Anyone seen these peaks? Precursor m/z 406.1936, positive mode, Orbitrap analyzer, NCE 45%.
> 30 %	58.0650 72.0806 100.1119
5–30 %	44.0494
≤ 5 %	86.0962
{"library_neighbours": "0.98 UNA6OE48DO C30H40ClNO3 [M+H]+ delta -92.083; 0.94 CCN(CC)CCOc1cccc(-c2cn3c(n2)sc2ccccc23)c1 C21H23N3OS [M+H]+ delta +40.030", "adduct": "[M+H]+", "candidate_formulas": "C19H27F4N3S (+0.3 ppm), C11H23F4N9O3 (+0.8 ppm), C26H28ClNO (+0.9 ppm), C25H28NO2P (+1.4 ppm); 52 CHNOPSFCl formulas within 5 ppm", "formula": "C26H28ClNO", "fragments": "100.1119 C6H14N+; 72.0806 C4H10N+; 58.0650 C3H8N+", "class": "Phenylpropanoids and polyketides / Stilbenes", "groups": "tertiary amine; benzene ring", "smiles": "O(CCN(CC)CC)c1ccc(C(=C(Cl)c2ccccc2)c2ccccc2)cc1", "name": "Enclomiphene"}
